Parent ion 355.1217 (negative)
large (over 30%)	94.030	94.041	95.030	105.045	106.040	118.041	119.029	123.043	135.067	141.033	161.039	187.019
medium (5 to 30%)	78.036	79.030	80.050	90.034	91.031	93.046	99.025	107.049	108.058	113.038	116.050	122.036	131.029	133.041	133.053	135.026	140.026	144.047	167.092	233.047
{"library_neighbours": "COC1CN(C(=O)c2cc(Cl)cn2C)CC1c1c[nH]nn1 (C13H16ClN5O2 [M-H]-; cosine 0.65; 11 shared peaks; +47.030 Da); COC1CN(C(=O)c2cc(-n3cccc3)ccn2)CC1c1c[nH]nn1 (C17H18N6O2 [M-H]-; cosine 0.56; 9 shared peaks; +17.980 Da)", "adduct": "[M-H]-", "candidate_formulas": "C10H19ClF2N8O2 (+0.6 ppm), C18H17FN4O3 (+1.4 ppm), C15H18F2N4O4 (-1.8 ppm), C12H18FN8O2P (+4.3 ppm), C12H21F5O6 (+8.8 ppm); 82 CHNOPSFCl formulas within 10 ppm", "formula": "C18H17FN4O3", "fragments": "106.040 C5H4N3-, 105.045 C6H5N2-, 95.030 C6H4F-, 94.041 C4H4N3-, 94.030 C5H4NO-", "name": "4-[(3S,4S)-1-[5-(2-fluorophenyl)furan-2-carbonyl]-4-methoxypyrrolidin-3-yl]-1H-1,2,3-triazole", "smiles": "COC1CN(C(=O)c2ccc(-c3ccccc3F)o2)CC1c1c[nH]nn1", "instrument": "Bruker timsTOF Pro 2", "collision_energy": "60 eV", "ccs": "187.6"}
